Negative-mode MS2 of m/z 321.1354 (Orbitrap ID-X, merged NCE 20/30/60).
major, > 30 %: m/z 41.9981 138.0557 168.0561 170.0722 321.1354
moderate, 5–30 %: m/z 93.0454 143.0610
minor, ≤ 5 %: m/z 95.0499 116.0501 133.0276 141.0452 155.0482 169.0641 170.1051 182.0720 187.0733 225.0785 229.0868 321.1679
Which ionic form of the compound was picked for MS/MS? [M-H]-
MolecularFormula: C18H18N4O2
Formula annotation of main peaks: 170.0722 C10H8N3-, 168.0561 C10H6N3-, 138.0557 C7H8NO2-
Which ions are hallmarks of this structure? 41.9981 = cyanate
Structure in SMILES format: Cc1cc(C(=O)N2CCc3[nH]cnc3C2c2cccnc2)oc1C
